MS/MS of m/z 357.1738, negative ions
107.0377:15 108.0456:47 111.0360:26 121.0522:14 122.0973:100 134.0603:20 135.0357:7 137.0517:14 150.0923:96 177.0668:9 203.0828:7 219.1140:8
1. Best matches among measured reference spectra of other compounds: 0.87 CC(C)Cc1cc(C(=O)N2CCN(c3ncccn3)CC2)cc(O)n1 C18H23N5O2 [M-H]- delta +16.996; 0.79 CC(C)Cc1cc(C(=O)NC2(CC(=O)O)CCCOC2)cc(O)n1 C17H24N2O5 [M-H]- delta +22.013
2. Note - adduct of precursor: [M-H]-
3. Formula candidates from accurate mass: C19H23FN4O2 (+1.6 ppm), C16H29F3O3S (+5.9 ppm), C14H29F2N2O4P (-6.2 ppm), C16H33ClFO3P (-8.1 ppm); 62 CHNOPSFCl formulas within 10 ppm
4. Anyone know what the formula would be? C19H23FN4O2
5. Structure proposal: CC(C)Cc1cc(C(=O)N2CCN(c3ccc(F)cn3)CC2)cc(O)n1
6. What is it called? 4-[4-(5-fluoropyridin-2-yl)piperazine-1-carbonyl]-6-(2-methylpropyl)pyridin-2-ol
7. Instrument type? Bruker timsTOF Pro 2
8. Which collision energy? 60 eV
9. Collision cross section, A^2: 198.9
